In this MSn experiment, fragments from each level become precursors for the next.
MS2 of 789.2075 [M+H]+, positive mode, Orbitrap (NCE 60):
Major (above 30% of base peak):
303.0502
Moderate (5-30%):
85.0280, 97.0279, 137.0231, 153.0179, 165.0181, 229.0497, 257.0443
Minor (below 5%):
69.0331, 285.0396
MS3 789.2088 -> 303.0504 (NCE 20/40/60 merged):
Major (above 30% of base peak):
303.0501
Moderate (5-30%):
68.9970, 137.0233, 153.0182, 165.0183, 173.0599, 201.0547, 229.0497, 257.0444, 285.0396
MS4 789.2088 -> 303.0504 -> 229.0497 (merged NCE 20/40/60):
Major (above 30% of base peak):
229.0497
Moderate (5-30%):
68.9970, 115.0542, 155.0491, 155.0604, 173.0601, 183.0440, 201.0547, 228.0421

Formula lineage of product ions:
C33H41O22+ -(C18H30O15)-> C15H11O7+
{"formula": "C33H40O22", "class": "Phenylpropanoids and polyketides > Flavonoids > Flavonoid glycosides", "smiles": "C1(OC2C(Oc3c(-c4ccc(O)c(O)c4)oc4cc(O)cc(O)c4c3=O)OC(CO)C(O)C2O)OC(CO)C(O)C(O)C1OC1OC(CO)C(O)C(O)C1O", "reported_from": "Pisum sativum"}
